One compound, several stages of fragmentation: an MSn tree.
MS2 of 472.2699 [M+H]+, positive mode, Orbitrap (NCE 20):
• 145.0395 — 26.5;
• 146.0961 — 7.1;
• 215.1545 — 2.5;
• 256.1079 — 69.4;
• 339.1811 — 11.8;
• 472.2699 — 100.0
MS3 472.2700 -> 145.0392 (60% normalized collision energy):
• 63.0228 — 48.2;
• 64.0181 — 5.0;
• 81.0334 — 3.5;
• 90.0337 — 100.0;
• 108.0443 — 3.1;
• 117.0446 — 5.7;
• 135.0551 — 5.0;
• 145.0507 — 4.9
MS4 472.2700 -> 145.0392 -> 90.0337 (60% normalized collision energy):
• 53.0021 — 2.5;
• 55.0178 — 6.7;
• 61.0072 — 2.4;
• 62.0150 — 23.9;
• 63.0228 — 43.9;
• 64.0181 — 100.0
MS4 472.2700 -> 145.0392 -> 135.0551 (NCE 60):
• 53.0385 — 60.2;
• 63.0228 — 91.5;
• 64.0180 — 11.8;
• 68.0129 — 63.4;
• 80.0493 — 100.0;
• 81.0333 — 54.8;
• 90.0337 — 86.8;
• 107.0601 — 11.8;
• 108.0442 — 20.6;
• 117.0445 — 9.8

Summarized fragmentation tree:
C28H34N5O2+ -(C20H29N3O)-> C8H5N2O+ -(C2HNO)-> C6H4N+
Formula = C28H33N5O2
Smiles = CC1Cc2ccccc2N1C1CCN(C(=O)C2CCCN(C(=O)c3ccc4[nH]ncc4c3)C2)CC1
